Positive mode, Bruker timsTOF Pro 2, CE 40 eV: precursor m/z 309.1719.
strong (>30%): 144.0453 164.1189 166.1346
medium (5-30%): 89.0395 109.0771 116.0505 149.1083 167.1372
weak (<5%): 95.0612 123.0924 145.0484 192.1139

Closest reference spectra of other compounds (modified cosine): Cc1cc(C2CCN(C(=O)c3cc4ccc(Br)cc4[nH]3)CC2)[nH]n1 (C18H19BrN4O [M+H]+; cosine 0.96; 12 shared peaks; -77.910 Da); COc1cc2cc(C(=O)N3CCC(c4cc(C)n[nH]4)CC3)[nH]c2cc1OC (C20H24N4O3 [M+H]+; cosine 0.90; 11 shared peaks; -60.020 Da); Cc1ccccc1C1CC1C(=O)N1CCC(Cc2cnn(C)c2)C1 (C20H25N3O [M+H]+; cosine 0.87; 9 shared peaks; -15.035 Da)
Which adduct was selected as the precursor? [M+H]+
Which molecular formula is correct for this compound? C18H20N4O
Can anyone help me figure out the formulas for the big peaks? 192.1139 C10H14N3O+; 166.1346 C9H16N3+; 164.1189 C9H14N3+; 149.1083 C9H13N2+; 144.0453 C9H6NO+; 116.0505 C8H6N+; 109.0771 C6H9N2+; 95.0612 C5H7N2+
In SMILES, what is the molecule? Cc1cc(C2CCN(C(=O)c3cc4ccccc4[nH]3)CC2)[nH]n1
Name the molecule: 2-[4-(3-methyl-1H-pyrazol-5-yl)piperidine-1-carbonyl]-1H-indole
